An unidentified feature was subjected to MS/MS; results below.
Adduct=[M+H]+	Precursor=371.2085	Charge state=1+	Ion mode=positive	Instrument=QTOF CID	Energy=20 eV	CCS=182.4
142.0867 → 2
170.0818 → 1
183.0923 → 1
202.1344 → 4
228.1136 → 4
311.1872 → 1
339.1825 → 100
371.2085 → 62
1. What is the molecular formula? C20H26N4O3
2. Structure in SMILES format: COC(=O)N1CCCC(C(=O)N2CCC(c3c[nH]c4ncccc34)CC2)C1
